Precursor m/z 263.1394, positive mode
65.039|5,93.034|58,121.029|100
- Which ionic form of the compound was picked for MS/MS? [M+H]+
- Candidate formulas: C14H18N2O3 (+1.5 ppm), C11H19FN2O4 (-2.9 ppm), C9H19ClN6O (+4.7 ppm), C12H15FN6 (-8.0 ppm), C14H21ClF2 (+8.2 ppm); 13 CHNOPSFCl formulas within 10 ppm
- What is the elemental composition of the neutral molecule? C14H18N2O3
- Translate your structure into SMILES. CC(=O)N1CCCN(C(=O)c2cccc(O)c2)CC1
- Which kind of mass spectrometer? Bruker timsTOF Pro 2
- Energy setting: 40 eV
- CCS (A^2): 156.7
